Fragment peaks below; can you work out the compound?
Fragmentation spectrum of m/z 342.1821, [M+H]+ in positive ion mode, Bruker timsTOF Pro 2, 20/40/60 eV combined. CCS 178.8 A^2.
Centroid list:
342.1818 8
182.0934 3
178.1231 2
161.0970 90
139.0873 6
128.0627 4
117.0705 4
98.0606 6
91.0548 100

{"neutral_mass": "341.1739", "fragments": "161.0970 C11H13O+, 139.0873 C7H11N2O+, 128.0627 C10H8+, 117.0705 C9H9+, 98.0606 C5H8NO+, 91.0548 C7H7+", "formula": "C19H23N3O3", "groups": "urea; benzene ring", "smiles": "Cc1noc(C2CC2)c1NC(=O)NC(c1ccccc1)C1CCCO1", "name": "3-(5-cyclopropyl-3-methyl-1,2-oxazol-4-yl)-1-[(oxolan-2-yl)(phenyl)methyl]urea"}
